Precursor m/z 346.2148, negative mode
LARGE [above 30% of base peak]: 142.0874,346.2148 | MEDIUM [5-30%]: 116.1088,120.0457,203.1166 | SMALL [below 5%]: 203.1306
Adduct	[M-H]-
Formula	C19H29N3O3
Fragments	142.0874 C7H12NO2-, 120.0457 C7H6NO-, 116.1088 C6H14NO-
Groups	amide, alcohol, urea, benzene ring, piperidine
Smiles	CC(C)C(C)(CO)NC(=O)NC1CCN(C(=O)c2ccccc2)CC1
Instrument	Bruker timsTOF Pro 2
Collision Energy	stepped 20/40/60 eV
Ccs	192.5
